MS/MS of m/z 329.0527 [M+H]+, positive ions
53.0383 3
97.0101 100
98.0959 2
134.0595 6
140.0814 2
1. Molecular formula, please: C15H12N4OS2
2. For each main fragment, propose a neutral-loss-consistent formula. 97.0101 C5H5S+
3. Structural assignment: COc1ccc(-c2nnc3sc(Cc4cccs4)nn23)cc1
4. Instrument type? Orbitrap ID-X
5. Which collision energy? 60% (normalized)
